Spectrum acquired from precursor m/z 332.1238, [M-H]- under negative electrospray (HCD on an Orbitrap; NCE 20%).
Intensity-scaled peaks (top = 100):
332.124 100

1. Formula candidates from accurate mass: C17H20FN3OS (-0.1 ppm), C15H22F2NO3P (+1.6 ppm), C13H23ClF3NO3 (-2.3 ppm), C9H24N3O8P (+2.9 ppm); 23 CHNOPSFCl formulas within 5 ppm
2. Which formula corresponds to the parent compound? C17H20FN3OS
